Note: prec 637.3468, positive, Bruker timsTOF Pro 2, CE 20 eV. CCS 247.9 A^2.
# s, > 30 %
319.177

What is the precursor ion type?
[2M+H]+
Provide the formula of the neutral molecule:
C16H22N4O3
